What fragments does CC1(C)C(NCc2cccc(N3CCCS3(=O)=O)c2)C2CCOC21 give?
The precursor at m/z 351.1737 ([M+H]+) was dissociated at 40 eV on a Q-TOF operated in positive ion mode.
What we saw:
79.0549:6 91.0548:16 95.0860:7 97.0652:11 107.0860:11 118.0656:26 125.0964:36 210.0587:100
Collision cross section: 181.9
